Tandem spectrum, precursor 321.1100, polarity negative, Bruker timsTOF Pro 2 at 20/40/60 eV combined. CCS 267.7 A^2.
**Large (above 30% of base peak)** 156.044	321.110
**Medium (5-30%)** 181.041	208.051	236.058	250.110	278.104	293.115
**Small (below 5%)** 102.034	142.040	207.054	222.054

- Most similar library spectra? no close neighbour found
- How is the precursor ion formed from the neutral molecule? [M-H]-
- Elemental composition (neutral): C16H14N6O2
- Elemental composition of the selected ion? C16H13N6O2-
- Fragmentation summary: 293.115 C15H13N6O-; 102.034 C7H4N-
- Precursor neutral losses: CO (carbon monoxide) to 293.115
- Deduced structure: CCCn1nc(-c2nc(-c3n[nH]c4ccccc34)no2)ccc1=O
